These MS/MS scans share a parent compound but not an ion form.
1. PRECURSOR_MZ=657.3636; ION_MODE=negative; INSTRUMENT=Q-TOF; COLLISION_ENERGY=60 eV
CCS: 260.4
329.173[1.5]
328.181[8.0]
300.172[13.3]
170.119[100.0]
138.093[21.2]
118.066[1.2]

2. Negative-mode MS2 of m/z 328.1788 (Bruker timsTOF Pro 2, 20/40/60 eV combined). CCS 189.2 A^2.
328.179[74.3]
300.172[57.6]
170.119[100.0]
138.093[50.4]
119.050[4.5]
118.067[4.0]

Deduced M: 329.1854 from 657.3636 as [2M-H]-; 329.1861 from 328.1788 as [M-H]-.
Formula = C17H23N5O2
Fragments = from the [2M-H]- precursor, 170.119 C9H16NO2-; 138.093 C8H12NO-
Smiles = COC1CCC(CC(=O)NCc2ccc(-c3nnn[nH]3)cc2)CC1
